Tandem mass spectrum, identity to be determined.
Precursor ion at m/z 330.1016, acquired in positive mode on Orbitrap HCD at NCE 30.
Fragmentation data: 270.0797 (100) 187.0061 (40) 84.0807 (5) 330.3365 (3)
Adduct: [M+H]+
Precursor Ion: C14H20NO6S+
Diagnostic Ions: 84.0807 = tetrahydropyridinium (piperidine type)
Formula: C14H19NO6S
Rdbe: 6
Smiles: O=S(C)(=O)c1cc(C(=O)N2CCCCC2CC(=O)O)oc1C
